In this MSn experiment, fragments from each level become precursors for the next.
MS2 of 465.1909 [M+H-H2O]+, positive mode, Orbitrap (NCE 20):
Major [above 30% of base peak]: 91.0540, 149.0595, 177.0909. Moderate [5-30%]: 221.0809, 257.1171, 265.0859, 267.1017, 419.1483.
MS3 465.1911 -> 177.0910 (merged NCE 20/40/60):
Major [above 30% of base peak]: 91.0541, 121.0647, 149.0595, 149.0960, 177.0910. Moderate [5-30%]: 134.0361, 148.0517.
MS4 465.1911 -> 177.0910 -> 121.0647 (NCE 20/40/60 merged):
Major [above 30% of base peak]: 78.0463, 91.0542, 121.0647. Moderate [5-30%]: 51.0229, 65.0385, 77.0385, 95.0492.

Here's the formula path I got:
C27H29O7+ -(C16H16O5)-> C11H13O2+ -(C3H4O)-> C8H9O+
{"formula": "C27H30O8", "smiles": "CCOC(=O)C(Oc1ccccc1OC)C(O)c1cc(OC)c(OCc2ccccc2)c(OC)c1"}
